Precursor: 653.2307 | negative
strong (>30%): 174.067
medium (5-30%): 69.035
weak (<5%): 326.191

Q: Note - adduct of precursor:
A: [2M-H]-
Q: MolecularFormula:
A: C15H16F3N3O2
Q: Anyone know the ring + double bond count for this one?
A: 8
Q: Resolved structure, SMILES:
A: Cc1ccc(-c2noc(N3CCC(O)(C(F)(F)F)CC3)n2)cc1
Q: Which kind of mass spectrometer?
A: Bruker timsTOF Pro 2
Q: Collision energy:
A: 60 eV
Q: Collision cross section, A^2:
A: 266.0
